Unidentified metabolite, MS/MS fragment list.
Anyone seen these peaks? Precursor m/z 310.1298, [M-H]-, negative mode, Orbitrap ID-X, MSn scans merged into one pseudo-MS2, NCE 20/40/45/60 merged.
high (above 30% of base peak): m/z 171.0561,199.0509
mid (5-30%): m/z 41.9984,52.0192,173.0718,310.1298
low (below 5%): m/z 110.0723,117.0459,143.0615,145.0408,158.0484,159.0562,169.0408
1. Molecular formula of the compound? C16H17N5O2
2. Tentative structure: c1cccc2[nH]c(CCC(=O)Nc3c(C)n[nH]c3C)nc(=O)c12
